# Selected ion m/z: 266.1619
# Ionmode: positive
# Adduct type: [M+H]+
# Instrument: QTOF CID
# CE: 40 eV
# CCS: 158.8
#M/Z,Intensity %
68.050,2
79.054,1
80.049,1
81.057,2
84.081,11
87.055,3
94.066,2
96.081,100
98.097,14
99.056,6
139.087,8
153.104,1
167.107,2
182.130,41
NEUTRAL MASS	265.1539
PRECURSOR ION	C12H20N5O2+
FRAGMENTS	182.130 C9H16N3O+; 98.097 C6H12N+; 96.081 C6H10N+
DIAGNOSTIC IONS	84.081 = tetrahydropyridinium (piperidine type)
FORMULA	C12H19N5O2
RDBE	6
GROUPS	tertiary amine, urea, piperidine
SMILES	Cc1noc(CN2CCCC(N3CCNC3=O)C2)n1
